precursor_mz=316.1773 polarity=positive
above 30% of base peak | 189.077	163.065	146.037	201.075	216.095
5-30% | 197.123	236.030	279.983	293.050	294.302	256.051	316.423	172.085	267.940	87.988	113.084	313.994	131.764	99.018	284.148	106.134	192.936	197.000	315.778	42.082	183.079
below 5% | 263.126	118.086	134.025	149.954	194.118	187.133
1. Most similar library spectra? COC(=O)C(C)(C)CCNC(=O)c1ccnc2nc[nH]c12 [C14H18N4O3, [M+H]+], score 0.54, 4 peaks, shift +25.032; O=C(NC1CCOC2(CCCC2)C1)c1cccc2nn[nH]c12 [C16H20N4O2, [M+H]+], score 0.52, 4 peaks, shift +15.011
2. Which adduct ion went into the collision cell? [M+H]+
3. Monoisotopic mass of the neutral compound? 315.1695
4. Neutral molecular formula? C16H21N5O2
5. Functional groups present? alcohol; tertiary amine; pyridine; piperazine; pyrimidine
6. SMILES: O=c1[nH]cnc2c(N3CCN(C4CCCC4O)CC3)nccc12
7. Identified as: 8-[4-(2-hydroxycyclopentyl)piperazin-1-yl]-3H,4H-pyrido[3,4-d]pyrimidin-4-one
8. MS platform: Bruker timsTOF Pro 2
9. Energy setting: 20/40/60 eV combined
10. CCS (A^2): 256.2
